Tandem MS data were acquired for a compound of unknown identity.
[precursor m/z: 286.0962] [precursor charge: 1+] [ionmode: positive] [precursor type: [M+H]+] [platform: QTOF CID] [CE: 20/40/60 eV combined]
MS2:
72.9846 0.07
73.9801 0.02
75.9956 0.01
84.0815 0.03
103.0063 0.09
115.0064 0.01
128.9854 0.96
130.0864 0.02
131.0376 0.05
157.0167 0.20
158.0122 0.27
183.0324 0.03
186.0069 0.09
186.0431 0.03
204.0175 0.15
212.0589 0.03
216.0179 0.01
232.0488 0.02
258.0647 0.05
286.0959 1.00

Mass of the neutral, [M+H]+ basis: 286.0962 - 1.0073 = 285.0889 Da
29 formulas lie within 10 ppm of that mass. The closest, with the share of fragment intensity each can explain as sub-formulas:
C9H19NO7S +2.5 ppm, 88%
C12H16ClN3O3 +3.2 ppm, 94%
C11H16N3O4P +3.8 ppm, 87%
Fragment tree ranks C12H16ClN3O3 first (+3.2 ppm, RDBE 6).
Diagnostic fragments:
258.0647 C10H13ClN3O3+, loss of ethylene (C2H4)
212.0589 C9H11ClN3O+, loss of C3H6O2
204.0175 C6H7ClN3O3+, loss of C6H10
186.0069 C6H5ClN3O2+, loss of C6H12O
158.0122 C5H5ClN3O+, loss of C7H12O2
157.0167 C6H6ClN2O+, loss of C6H11NO2
131.0376 C5H8ClN2+, loss of C7H9NO3
128.9854 C4H2ClN2O+, loss of C8H15NO2
103.0063 C3H4ClN2+, loss of C9H13NO3
Substructure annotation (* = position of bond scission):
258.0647 *n1ncc(Cl)c1C(=O)N(CC(=O)O)C1CCC1
204.0175 *N(CC(=O)O)C(=O)c1c(Cl)cnn1*
157.0167 *C(=O)c1c(Cl)cnn1CC
131.0376 *c1c(Cl)cnn1CC
Conclusion: 2-[1-(4-chloro-1-ethyl-1H-pyrazol-5-yl)-N-cyclobutylformamido]acetic acid, C12H16ClN3O3, CCn1ncc(Cl)c1C(=O)N(CC(=O)O)C1CCC1.
